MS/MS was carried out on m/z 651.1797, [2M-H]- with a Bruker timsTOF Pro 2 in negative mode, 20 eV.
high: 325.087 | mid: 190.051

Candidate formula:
C14H18N2O5S
Formula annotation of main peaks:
190.051 C10H8NO3-
Annotated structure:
O=C(O)C(Cc1ccccc1)NC(=O)N1CCS(=O)(=O)CC1
Structure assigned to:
(2S)-2-[(1,1-dioxo-1lambda6-thiomorpholine-4-carbonyl)amino]-3-phenylpropanoic acid
